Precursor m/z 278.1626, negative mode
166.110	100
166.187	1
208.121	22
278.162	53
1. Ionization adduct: [M-H]-
2. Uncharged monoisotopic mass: 279.1695
3. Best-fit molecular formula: C13H21N5O2
4. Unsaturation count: 6
5. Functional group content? amide, alcohol, piperidine
6. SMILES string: C1CCN(C(=O)CC2(O)CCC2)C(Cc2nn[nH]n2)C1
7. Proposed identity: 2-(1-hydroxycyclobutyl)-1-{2-[(2H-1,2,3,4-tetrazol-5-yl)methyl]piperidin-1-yl}ethan-1-one
8. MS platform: Bruker timsTOF Pro 2
9. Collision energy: 20 eV
10. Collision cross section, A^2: 168.5
